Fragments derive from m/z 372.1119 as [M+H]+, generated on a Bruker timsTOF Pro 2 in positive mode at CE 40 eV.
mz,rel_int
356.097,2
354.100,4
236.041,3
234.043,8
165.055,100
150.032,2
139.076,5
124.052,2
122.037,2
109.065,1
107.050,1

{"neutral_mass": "371.1037", "precursor_ion": "C19H19ClN3O3+", "formula": "C19H18ClN3O3", "rdbe": "12", "smiles": "COc1ccc(C(=O)Nc2nn(-c3ccccc3Cl)cc2C)c(OC)c1", "name": "N-[1-(2-chlorophenyl)-4-methyl-1H-pyrazol-3-yl]-2,4-dimethoxybenzamide"}
